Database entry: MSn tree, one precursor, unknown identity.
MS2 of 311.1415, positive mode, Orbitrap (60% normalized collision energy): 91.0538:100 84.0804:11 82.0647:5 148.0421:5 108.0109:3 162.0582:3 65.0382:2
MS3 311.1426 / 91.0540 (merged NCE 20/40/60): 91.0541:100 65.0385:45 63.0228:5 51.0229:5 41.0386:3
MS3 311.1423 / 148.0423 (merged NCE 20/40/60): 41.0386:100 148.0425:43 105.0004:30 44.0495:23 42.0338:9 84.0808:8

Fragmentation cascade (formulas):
C15H23N2O3S+, minus C8H16N2O3S gives C7H7+
C15H23N2O3S+, minus C10H13NO gives C5H10NO2S+
Q: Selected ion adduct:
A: [M+H]+
Q: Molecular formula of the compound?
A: C15H22N2O3S
Q: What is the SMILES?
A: CN(Cc1ccccc1)C(=O)C1CCN(S(C)(=O)=O)CC1
